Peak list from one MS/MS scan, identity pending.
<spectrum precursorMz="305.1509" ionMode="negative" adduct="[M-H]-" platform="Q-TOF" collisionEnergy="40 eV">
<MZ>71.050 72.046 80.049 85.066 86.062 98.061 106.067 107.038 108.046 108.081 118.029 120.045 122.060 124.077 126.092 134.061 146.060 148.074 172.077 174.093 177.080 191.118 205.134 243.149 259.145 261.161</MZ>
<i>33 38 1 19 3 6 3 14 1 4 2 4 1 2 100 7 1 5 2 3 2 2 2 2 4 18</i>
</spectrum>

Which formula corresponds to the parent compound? C16H22N2O4. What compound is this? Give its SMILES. COc1ccccc1N1CCC(NC(=O)C(C)C(=O)O)CC1.
